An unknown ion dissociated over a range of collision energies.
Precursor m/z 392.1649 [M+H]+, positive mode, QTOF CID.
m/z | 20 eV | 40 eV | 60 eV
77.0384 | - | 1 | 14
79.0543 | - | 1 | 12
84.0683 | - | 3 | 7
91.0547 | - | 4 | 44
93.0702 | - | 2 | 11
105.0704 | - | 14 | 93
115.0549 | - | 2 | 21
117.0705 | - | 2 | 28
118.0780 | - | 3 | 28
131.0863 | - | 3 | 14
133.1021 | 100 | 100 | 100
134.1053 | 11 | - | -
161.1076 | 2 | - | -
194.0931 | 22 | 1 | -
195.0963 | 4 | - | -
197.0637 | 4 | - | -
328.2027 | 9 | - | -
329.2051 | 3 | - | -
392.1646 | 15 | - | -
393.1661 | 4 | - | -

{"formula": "C19H25N3O4S", "smiles": "Cc1cc(C(=O)N2CCN(S(=O)(=O)c3c(C)c(C)cc(C)c3C)CC2)on1"}
